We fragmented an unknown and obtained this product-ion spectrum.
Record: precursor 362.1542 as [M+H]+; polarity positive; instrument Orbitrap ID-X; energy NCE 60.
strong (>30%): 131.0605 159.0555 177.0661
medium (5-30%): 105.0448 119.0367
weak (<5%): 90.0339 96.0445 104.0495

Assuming [M+H]+, subtracting the adduct gives 362.1542 - 1.0073 = 361.1469 Da for the neutral.
formula_candidates=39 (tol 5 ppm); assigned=C18H23N3O3S; error=+2.5 ppm; rdbe=9
Candidate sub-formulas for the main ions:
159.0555 C9H7N2O+, loss of C9H17NO2S
131.0605 C8H7N2+, loss of C10H17NO3S
Substructures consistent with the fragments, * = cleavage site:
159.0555 *C(=O)c1nc(C)n2ccccc12
131.0605 *c1nc(C)n2ccccc12
Correct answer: C1CCCCC12CN(C(=O)c1nc(C)n3ccccc13)CCS2(=O)=O with formula C18H23N3O3S
